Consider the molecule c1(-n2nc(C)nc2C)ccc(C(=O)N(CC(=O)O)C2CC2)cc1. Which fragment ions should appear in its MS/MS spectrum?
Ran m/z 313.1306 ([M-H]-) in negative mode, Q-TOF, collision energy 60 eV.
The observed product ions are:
<pre>
96.0558|100
131.0332|13
145.0436|6
157.0640|9
172.0862|35
184.0528|9
195.0562|10
227.0856|4
</pre>
Ion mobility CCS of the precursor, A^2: 190.4
